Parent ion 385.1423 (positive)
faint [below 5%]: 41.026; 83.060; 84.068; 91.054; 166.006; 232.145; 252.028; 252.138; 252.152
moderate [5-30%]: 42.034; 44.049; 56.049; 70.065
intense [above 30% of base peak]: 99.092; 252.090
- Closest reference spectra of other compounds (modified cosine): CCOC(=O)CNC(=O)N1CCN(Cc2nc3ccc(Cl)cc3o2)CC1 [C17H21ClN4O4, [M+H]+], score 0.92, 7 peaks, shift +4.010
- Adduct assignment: [M+H]+
- Formula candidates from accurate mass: C15H26F2N2O3S2 (-0.7 ppm), C20H21ClN4O2 (-0.7 ppm), C17H30ClFO2S2 (-2.5 ppm); 62 CHNOPSFCl formulas within 5 ppm
- Neutral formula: C20H21ClN4O2
- Formula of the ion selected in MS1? C20H22ClN4O2+
- Annotated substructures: tertiary amine, urea, benzene ring, piperazine, aryl chloride
- Can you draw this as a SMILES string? O=C(NCc1ccccc1)N1CCN(Cc2nc3cc(Cl)ccc3o2)CC1
- Instrument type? Orbitrap ID-X, MSn scans merged into one pseudo-MS2
- CE: NCE 15/20/40/60 merged
